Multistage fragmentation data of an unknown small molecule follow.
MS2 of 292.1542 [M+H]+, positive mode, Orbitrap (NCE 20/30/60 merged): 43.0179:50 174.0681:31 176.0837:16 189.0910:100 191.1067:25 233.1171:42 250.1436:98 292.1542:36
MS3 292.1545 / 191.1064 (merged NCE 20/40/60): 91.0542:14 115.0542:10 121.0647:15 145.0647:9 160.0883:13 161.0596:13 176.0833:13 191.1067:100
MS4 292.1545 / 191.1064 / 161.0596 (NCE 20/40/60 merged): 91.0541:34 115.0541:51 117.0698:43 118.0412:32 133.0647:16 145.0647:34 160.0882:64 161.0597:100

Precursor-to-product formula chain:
C16H22NO4+, minus C4H7NO2 gives C12H15O2+, minus C2H6 gives C10H9O2+
Formula	C16H21NO4
Smiles	c1(OC)ccc(OC)c2c1CCC(NC(C)=O)(C(C)=O)C2
